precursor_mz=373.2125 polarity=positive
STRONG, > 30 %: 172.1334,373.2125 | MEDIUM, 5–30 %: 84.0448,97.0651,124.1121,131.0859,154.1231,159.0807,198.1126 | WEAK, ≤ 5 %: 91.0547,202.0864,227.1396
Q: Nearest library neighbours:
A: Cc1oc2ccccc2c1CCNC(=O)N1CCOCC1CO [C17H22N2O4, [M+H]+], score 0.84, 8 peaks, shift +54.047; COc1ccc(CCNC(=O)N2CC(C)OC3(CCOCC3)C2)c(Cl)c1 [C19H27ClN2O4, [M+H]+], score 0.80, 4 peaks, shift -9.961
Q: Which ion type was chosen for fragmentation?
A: [M+H]+
Q: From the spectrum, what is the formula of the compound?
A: C21H28N2O4
Q: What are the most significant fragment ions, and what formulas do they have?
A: 198.1126 C10H16NO3+; 172.1334 C9H18NO2+; 159.0807 C11H11O+; 154.1231 C9H16NO+; 131.0859 C10H11+; 124.1121 C8H14N+; 97.0651 C6H9O+; 84.0448 C4H6NO+
Q: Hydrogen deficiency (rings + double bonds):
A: 9
Q: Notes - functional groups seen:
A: urea; benzene ring; morpholine; furan
Q: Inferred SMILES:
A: Cc1oc2ccccc2c1CCNC(=O)N1CC(C)OC2(CCOCC2)C1
Q: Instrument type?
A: Bruker timsTOF Pro 2
Q: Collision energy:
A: 20/40/60 eV combined
Q: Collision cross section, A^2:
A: 187.3
